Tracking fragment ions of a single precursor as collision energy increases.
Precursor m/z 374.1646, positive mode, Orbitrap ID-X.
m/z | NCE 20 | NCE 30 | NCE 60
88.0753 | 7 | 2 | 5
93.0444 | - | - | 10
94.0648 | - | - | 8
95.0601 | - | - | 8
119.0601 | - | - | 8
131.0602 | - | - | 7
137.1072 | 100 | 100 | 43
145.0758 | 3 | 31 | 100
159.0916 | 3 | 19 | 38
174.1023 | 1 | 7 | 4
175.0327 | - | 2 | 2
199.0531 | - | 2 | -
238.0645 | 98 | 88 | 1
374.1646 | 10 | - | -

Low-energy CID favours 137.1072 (C8H13N2+), whereas high-energy CID favours 145.0758 (C9H9N2+).
{"adduct": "[M+H]+", "fragments": "238.0645 C10H12N3O2S+; 159.0916 C10H11N2+; 145.0758 C9H9N2+; 137.1072 C8H13N2+; 93.0444 C5H5N2+", "formula": "C18H23N5O2S", "smiles": "C(CNS(=O)(=O)c1c2c(nn1C)CCCC2)c1nn(C)c2ccccc12"}
